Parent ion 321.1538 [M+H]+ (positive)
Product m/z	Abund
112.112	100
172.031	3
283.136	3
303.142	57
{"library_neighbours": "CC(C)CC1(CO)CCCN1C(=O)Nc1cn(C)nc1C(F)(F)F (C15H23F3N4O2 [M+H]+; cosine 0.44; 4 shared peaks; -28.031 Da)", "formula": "C13H19F3N4O2", "rdbe": "5", "smiles": "Cn1cc(NC(=O)N(CC(C)(C)O)C2CC2)c(C(F)(F)F)n1", "name": "3-cyclopropyl-3-(2-hydroxy-2-methylpropyl)-1-[1-methyl-3-(trifluoromethyl)-1H-pyrazol-4-yl]urea", "instrument": "Bruker timsTOF Pro 2", "collision_energy": "20 eV", "ccs": "168.2"}
